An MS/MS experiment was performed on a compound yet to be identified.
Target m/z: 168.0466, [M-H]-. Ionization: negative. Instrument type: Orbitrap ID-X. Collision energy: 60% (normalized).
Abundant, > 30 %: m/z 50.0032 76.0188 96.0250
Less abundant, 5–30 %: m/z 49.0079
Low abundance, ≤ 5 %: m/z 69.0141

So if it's [M-H]-, the molecule itself is 168.0466 + 1.0073 = 169.0539 Da.
Of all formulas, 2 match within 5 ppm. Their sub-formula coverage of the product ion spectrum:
C8H8FNO2 -0.2 ppm, 100%
C3H9ClFN5 +4.9 ppm, 22%
Discriminating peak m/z 96.0250: C8H8FNO2 explains as C5H3FN-; C3H9ClFN5 has no candidate.
Assigned: C8H8FNO2; ppm error -0.2; rings + double bonds 5.
Observed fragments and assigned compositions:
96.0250 C5H3FN-, loss of C3H4O2
76.0188 C5H2N-, loss of C3H5FO2
Observed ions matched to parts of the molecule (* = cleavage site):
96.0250 *c1cncc(F)c1
76.0188 *c1cncc(*)c1
The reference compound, O=C(O)CCc1cncc(F)c1, has the formula C8H8FNO2.
